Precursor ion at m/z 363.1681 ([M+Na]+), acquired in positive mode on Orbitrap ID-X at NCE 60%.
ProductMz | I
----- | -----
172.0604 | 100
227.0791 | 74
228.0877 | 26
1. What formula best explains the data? C20H24N2O3
2. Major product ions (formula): 228.0877 C11H13N2NaO2+; 227.0791 C11H12N2NaO2+; 172.0604 C8H9N2NaO+
3. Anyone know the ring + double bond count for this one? 10
4. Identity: N-[3-(acetylamino)phenyl]-2-(4-isopropylphenoxy)propanamide
5. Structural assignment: CC(=O)Nc1cccc(NC(=O)C(C)Oc2ccc(C(C)C)cc2)c1
